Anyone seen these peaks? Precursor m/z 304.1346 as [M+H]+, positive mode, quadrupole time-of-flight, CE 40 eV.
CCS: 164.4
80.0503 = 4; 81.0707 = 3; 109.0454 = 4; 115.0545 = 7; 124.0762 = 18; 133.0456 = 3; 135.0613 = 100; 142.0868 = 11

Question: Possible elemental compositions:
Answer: C17H18FNO3 (+0.8 ppm), C7H16F3N7O3 (+2.1 ppm), C12H21F4NOS (-2.2 ppm), C20H17NO2 (+4.6 ppm), C12H18F5NO2 (+5.1 ppm); 36 CHNOPSFCl formulas within 10 ppm
Question: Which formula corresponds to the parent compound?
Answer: C17H18FNO3
Question: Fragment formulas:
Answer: 142.0868 C7H12NO2+, 135.0613 C9H8F+, 124.0762 C7H10NO+, 115.0545 C9H7+, 109.0454 C7H6F+
Question: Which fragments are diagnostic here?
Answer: 109.0454 = fluorobenzyl
Question: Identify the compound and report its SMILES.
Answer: c1cc(F)cc2c1C(C(=O)N1C3CCC1C(C(=O)O)C3)CC2
